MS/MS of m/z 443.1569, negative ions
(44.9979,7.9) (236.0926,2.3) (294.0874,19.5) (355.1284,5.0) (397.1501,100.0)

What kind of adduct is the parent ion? [M+HCOO]-. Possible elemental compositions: C20H22N4O5 (-0.8 ppm), C20H28ClFN2OS (-2.0 ppm), C21H26N4S2 (-3.0 ppm), C19H25F2N2O3P (+4.0 ppm); 60 CHNOPSFCl formulas within 5 ppm. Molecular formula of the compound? C20H22N4O5. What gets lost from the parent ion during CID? CH2O2 (formic acid from the adduct) to 397.1501. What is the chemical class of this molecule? Phenylpropanoids and polyketides / Depsides and depsidones. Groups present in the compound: ester; amide; guanidine; benzene ring. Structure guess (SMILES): c1cc(C(=O)Oc2ccc(CC(=O)OCC(=O)N(C)C)cc2)ccc1N=C(N)N. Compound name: Camostat Mesilate. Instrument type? Orbitrap ID-X. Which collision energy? NCE 15%.
